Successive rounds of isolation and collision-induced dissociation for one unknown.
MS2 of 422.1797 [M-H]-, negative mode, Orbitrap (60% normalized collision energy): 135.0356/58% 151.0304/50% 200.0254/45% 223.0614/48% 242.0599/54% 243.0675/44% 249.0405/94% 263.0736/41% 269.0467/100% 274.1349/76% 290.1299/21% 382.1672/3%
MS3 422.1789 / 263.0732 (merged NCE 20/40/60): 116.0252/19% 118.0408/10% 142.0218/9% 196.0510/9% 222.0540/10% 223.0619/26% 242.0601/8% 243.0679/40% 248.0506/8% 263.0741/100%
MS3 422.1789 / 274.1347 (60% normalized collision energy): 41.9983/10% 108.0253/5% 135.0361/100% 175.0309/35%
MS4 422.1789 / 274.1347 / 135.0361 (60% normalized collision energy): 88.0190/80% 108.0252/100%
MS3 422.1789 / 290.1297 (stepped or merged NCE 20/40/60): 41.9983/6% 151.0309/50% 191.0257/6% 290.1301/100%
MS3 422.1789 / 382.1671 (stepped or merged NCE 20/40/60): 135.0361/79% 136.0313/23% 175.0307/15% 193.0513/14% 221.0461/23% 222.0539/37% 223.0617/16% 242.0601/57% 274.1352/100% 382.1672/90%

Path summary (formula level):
C20H23F3N5O2-, minus F2H2 gives C20H21FN5O2-
{"formula": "C20H24F3N5O2", "smiles": "CC1CCCCN1CC(=O)Nc1ccc(F)c(NC(=O)c2cnn(C)c2C(F)F)c1"}
